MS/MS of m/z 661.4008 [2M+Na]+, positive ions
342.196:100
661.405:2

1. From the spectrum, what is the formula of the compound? C18H26FN3O
2. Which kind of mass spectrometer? Bruker timsTOF Pro 2
3. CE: stepped 20/40/60 eV
4. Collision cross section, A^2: 252.6
